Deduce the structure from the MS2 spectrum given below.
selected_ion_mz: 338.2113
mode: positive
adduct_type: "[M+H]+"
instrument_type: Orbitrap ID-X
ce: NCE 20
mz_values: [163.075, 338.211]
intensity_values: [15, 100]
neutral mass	337.2042
precursor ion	C22H28NO2+
fragments	163.075 C10H11O2+
formula	C22H27NO2
rdbe	10
groups	amide, benzene ring, piperidine
smiles	CCCOc1ccc(C(=O)N2CCC(Cc3ccccc3)CC2)cc1
